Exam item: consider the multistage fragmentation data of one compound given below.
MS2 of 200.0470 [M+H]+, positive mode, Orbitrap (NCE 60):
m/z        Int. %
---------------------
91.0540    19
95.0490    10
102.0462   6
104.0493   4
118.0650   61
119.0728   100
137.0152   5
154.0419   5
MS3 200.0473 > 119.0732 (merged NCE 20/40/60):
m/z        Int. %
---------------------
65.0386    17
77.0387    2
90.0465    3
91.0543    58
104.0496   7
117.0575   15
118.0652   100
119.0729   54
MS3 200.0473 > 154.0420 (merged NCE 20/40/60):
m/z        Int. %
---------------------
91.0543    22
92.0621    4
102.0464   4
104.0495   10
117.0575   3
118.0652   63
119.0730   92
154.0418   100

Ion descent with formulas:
C9H11ClNO2+ -(CH2ClO2)-> C8H9N+
C9H11ClNO2+ -(CH2O2)-> C8H9ClN+
Provide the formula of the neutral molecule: C9H10ClNO2. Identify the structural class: Organic acids and derivatives > Carboxylic acids and derivatives > Amino acids, peptides, and analogues. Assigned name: Fenclonine. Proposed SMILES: NC(Cc1ccc(Cl)cc1)C(=O)O.
